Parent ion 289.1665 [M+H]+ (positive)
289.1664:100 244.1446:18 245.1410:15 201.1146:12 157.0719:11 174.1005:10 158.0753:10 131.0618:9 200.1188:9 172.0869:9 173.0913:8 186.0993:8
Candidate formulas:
C10H23F3N4S (-1.1 ppm), C15H20N4O2 (+2.1 ppm), C12H24ClF3N2 (+4.2 ppm); 15 CHNOPSFCl formulas within 10 ppm
Give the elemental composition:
C15H20N4O2
Formula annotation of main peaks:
245.1410 C13H17N4O+; 244.1446 C14H18N3O+; 201.1146 C11H13N4+; 200.1188 C12H14N3+; 172.0869 C10H10N3+
Deduced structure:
Cc1cc(N2CCOCC2)nc(N2CCOCC2)c1C#N
MS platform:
Bruker timsTOF Pro 2
Collision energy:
20/40/60 eV combined
CCS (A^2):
170.9
